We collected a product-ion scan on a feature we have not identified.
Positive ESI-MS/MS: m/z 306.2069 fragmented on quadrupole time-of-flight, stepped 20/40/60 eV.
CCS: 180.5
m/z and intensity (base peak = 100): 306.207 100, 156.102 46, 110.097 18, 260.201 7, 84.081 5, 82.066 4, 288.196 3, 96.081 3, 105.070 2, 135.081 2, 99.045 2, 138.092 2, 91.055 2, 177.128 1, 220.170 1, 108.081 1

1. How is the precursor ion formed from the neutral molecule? [M+H]+
2. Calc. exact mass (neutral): 305.1991
3. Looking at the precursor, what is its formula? C18H28NO3+
4. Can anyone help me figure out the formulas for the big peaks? 260.201 C17H26NO+, 156.102 C8H14NO2+, 110.097 C7H12N+, 84.081 C5H10N+, 82.066 C5H8N+
5. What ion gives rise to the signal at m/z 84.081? C5H10N+
6. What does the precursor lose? CH2O2 (formic acid (or H2O + CO)) to 260.201
7. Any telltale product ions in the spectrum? 84.081 = tetrahydropyridinium (piperidine type)
8. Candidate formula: C18H27NO3
9. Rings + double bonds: 6
10. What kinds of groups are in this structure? carboxylic acid, tertiary amine, benzene ring, piperidine
11. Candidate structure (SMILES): Cc1cc(OCCN2CCCC(C(=O)O)C2)ccc1C(C)C
12. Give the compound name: 1-{2-[3-methyl-4-(propan-2-yl)phenoxy]ethyl}piperidine-3-carboxylic acid
